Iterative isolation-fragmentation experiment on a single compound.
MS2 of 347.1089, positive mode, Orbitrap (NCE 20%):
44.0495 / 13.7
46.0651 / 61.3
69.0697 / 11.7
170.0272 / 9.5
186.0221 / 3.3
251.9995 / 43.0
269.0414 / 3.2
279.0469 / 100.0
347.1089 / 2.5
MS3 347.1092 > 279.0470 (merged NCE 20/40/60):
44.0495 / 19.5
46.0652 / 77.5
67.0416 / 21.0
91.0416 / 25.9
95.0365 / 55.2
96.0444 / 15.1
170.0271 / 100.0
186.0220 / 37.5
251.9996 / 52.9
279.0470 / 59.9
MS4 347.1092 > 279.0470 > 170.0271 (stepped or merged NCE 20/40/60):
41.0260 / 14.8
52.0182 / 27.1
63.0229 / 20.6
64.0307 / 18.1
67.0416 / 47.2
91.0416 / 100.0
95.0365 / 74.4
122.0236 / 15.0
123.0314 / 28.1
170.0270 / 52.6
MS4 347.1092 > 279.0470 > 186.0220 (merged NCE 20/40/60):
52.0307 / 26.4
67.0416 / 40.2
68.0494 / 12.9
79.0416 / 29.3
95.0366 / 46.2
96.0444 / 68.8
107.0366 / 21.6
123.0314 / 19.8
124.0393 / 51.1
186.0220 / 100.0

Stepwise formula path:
C14H23N2O4S2+ -(C5H8)-> C9H15N2O4S2+ -(C2H7NO2S)-> C7H8NO2S+
- How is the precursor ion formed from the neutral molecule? [M+H]+
- Elemental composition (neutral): C14H22N2O4S2
- Which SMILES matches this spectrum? CN(C)S(=O)(=O)c1cc(S(C)(=O)=O)ccc1NCC1CCC1
